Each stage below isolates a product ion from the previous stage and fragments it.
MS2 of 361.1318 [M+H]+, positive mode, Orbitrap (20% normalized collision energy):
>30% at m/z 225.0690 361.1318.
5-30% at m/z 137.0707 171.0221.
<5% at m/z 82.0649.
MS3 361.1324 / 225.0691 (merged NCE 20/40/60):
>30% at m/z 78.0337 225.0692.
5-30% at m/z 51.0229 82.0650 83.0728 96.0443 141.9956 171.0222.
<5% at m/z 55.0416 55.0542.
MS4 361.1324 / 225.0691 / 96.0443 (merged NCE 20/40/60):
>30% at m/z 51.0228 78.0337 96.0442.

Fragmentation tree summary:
C17H21N4O3S+, minus C7H8N2O gives C10H13N2O2S+, minus C5H7NOS gives C5H6NO+
{"formula": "C17H20N4O3S", "smiles": "c1cc(C2CC2)nnc1OCC1CCN(S(=O)(=O)c2cccnc2)C1"}
